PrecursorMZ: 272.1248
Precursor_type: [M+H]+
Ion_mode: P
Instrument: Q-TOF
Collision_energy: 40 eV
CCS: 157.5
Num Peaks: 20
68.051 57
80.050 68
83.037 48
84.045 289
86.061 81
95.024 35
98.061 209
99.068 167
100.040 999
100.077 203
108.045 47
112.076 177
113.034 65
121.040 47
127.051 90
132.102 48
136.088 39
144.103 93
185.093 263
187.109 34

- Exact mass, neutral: 271.1168
- Precursor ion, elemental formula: C11H18N3O5+
- Annotated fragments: 112.076 C6H10NO+, 100.077 C5H10NO+, 100.040 C4H6NO2+, 98.061 C5H8NO+, 84.045 C4H6NO+
- Fragment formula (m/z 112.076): C6H10NO+
- Assign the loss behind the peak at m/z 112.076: C5H8N2O4
- Neutral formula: C11H17N3O5
- How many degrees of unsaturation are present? 5
- Groups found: amide; methoxy; pyrrolidine
- Identify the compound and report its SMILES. COC1CN(C(=O)Cn2nc(C)oc2=O)CC1OC
